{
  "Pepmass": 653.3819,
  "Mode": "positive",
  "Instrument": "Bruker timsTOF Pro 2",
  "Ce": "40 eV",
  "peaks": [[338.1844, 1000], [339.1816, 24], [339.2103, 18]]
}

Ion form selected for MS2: [2M+Na]+. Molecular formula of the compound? C18H25N3O2.
